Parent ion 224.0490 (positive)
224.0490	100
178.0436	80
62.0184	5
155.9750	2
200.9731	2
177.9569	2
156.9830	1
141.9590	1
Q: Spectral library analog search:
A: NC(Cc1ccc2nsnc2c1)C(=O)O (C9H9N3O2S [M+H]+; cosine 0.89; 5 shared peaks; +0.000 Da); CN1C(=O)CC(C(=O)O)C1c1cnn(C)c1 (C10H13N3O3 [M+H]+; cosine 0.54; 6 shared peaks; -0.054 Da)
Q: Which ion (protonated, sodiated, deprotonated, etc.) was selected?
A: [M+H]+
Q: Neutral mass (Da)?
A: 223.0415
Q: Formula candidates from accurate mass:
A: C7H3F2N7 (-0.3 ppm), C9H9N3O2S (+0.8 ppm), C9H6F5N (-1.4 ppm), C7H11FNO4P (+3.4 ppm), C6H10FN3O3S (-4.3 ppm); 6 CHNOPSFCl formulas within 5 ppm
Q: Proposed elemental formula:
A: C9H9N3O2S
Q: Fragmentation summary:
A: 178.0436 C8H8N3S+
Q: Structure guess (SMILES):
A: CC(Nc1ncnc2sccc12)C(=O)O
Q: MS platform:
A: Orbitrap ID-X
Q: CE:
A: NCE 20
